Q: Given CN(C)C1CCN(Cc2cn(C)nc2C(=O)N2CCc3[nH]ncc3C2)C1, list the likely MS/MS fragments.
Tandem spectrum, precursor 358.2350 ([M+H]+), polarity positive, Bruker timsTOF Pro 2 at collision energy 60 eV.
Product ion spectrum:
{"msms": [[215.0935,7,"C11H11N4O+"],[201.0776,11,"C10H9N4O+"],[200.0689,2],[162.0668,2,"C8H8N3O+"],[155.0613,3],[150.0672,3,"C7H8N3O+"],[123.0558,100,"C6H7N2O+"],[109.0764,3,"C6H9N2+"],[109.0400,2,"C5H5N2O+"],[107.0608,3,"C6H7N2+"],[95.0605,3,"C5H7N2+"],[80.0491,3,"C5H6N+"]]}
